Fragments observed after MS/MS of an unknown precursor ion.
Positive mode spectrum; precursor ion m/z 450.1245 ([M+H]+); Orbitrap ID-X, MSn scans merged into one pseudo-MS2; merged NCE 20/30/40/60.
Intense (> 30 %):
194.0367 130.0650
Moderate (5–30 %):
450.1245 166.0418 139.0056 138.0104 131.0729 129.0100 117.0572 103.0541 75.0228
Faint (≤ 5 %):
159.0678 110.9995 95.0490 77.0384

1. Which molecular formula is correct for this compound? C21H24ClN3O4S
2. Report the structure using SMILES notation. CCN(CC)S(=O)(=O)c1ccc(C(=O)NC2CC(=O)N(c3ccc(Cl)cc3)C2)cc1
